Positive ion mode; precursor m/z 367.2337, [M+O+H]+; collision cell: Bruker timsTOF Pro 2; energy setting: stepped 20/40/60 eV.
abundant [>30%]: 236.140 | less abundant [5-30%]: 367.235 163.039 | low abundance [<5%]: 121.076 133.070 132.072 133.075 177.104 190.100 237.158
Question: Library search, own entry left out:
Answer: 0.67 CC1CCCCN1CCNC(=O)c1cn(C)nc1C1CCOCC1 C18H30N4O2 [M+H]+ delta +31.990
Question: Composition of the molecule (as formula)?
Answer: C18H30N4O3
Question: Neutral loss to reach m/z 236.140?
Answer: C6H13NO2
Question: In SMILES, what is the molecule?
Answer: CC1CN(CCN(C)C(=O)c2c[nH]nc2C2CCOCC2)CC(C)O1
